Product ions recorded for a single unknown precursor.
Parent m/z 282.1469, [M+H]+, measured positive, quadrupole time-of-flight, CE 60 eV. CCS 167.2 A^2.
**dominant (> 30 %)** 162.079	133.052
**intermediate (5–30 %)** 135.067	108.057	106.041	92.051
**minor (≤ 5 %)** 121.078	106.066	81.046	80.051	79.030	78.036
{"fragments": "162.079 C7H8N5+, 135.067 C6H7N4+, 133.052 C6H5N4+, 121.078 C7H9N2+, 92.051 C6H6N+, 79.030 C4H3N2+, 78.036 C5H4N+", "formula": "C14H15N7", "groups": "aniline nitrogen, pyrazole, pyrimidine", "smiles": "Cc1ncc2c(n1)CCN(c1ncnc3c1cnn3C)C2"}
